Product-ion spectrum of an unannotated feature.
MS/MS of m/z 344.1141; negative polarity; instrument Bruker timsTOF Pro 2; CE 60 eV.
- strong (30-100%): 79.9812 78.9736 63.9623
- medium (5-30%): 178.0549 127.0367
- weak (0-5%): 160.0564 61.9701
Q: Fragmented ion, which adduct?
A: [M-H]-
Q: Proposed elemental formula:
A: C16H21F2NO3S
Q: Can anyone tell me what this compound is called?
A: N-[(1R)-5,7-difluoro-1,2,3,4-tetrahydronaphthalen-1-yl]-1-(oxan-2-yl)methanesulfonamide
Q: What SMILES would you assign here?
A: O=S(=O)(CC1CCCCO1)NC1CCCc2c(F)cc(F)cc21
